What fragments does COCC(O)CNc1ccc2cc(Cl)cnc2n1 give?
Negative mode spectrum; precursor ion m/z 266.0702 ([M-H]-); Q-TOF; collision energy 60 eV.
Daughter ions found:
129.045 Th / 1.000 <C8H5N2->
140.025 Th / 0.082 <C8H2N3->
142.040 Th / 0.025
151.007 Th / 0.036
151.028 Th / 0.044
168.055 Th / 0.059
177.025 Th / 0.025
178.017 Th / 0.212 <C8H5ClN3->
CCS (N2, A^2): 160.2
